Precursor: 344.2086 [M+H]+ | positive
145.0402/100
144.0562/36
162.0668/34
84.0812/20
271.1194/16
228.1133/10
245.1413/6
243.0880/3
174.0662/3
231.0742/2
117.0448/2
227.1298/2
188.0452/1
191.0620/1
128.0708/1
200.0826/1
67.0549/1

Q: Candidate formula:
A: C18H25N5O2
Q: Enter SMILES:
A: CC(C)(C)NC(=O)N1CCC(NC(=O)c2cn3ccccc3n2)CC1
Q: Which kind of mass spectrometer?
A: Bruker timsTOF Pro 2
Q: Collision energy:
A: 40 eV
Q: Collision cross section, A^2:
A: 181.1
